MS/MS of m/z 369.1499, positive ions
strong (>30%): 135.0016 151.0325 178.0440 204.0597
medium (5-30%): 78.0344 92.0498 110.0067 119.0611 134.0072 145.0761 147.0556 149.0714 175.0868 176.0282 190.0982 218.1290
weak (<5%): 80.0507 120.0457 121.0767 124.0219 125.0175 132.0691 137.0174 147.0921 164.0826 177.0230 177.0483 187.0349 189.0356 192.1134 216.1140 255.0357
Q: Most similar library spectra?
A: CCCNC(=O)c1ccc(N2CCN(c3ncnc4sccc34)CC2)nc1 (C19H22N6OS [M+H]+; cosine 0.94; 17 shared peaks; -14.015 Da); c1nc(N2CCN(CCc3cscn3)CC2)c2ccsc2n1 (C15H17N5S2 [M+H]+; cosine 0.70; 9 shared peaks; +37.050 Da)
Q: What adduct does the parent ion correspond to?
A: [M+H]+
Q: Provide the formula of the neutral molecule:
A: C18H20N6OS
Q: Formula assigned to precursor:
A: C18H21N6OS+
Q: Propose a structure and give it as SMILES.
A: CCNC(=O)c1ccc(N2CCN(c3ncnc4sccc34)CC2)nc1
Q: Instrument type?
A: Bruker timsTOF Pro 2
Q: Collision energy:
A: 60 eV
Q: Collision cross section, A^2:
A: 174.3
